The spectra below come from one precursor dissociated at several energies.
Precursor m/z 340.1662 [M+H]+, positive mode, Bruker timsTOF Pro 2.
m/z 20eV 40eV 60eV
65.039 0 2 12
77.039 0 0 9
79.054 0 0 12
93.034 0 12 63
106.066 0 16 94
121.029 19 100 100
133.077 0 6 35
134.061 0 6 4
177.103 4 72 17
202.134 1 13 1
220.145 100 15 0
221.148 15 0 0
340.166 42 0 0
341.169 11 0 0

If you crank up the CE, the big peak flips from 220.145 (C12H18N3O+) to 121.029 (C7H5O2+).
Assign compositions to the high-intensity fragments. 220.145 C12H18N3O+, 202.134 C12H16N3+, 177.103 C10H13N2O+, 133.077 C8H9N2+, 121.029 C7H5O2+, 106.066 C7H8N+, 93.034 C6H5O+, 79.054 C6H7+
What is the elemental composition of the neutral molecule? C19H21N3O3
What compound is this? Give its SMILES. CCc1ccnc(C(=O)N2CCN(C(=O)c3ccc(O)cc3)CC2)c1
